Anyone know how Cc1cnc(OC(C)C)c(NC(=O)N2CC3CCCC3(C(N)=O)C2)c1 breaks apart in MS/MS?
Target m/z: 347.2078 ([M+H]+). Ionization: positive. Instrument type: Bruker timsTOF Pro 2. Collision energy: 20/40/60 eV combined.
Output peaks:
strong (>30%): 110.097 [C7H12N+] 151.051 [C7H7N2O2+] 155.118 [C8H15N2O+]
medium (5-30%): 81.070 [C6H9+] 133.040 [C7H5N2O+] 138.092 [C8H12NO+]
weak (<5%): 95.061 [C5H7N2+] 105.045 [C6H5N2+]
CCS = 185.6
